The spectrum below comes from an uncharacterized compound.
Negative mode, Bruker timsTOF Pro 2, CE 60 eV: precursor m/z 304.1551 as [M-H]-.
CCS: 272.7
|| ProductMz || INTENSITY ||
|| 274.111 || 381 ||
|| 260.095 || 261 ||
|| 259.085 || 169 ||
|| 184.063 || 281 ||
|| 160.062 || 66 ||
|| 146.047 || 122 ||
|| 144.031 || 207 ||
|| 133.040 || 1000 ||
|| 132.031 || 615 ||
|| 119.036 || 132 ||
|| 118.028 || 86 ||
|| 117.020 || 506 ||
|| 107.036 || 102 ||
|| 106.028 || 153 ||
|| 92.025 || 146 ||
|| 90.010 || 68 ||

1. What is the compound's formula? C18H19N5
2. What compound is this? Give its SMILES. c1ccc(C2CN(c3ncnc4nc[nH]c34)CC23CCC3)cc1
3. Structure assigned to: 6-{8-phenyl-6-azaspiro[3.4]octan-6-yl}-7H-purine
